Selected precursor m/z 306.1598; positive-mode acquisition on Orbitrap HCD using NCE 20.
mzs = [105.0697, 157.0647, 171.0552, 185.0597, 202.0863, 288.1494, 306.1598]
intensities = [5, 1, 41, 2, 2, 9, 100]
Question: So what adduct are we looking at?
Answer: [M+H]+
Question: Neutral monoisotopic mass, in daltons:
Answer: 305.1528
Question: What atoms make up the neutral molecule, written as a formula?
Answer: C19H19N3O
Question: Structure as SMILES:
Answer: c12ccccc1nc(N)c(C(=O)Nc1c(C)cc(C)cc1C)c2
Question: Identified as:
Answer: 2-amino-N-(2,4,6-trimethylphenyl)quinoline-3-carboxamide
